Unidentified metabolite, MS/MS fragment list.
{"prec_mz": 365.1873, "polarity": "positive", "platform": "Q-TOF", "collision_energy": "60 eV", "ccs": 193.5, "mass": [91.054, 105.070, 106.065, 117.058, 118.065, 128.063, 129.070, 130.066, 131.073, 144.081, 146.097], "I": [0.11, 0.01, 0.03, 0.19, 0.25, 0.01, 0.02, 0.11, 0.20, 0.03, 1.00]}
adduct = [M+H]+
neutral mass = 364.1787
precursor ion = C22H25N2O3+
fragments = 146.097 C10H12N+; 131.073 C9H9N+; 118.065 C8H8N+
diagnostic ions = 91.054 = benzyl/tropylium
formula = C22H24N2O3
rdbe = 12
groups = amide; benzene ring
smiles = CC1CN(C(=O)COCC(=O)N2CC(C)c3ccccc32)c2ccccc21
name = 1-(3-methyl-2,3-dihydro-1H-indol-1-yl)-2-[2-(3-methyl-2,3-dihydro-1H-indol-1-yl)-2-oxoethoxy]ethan-1-one
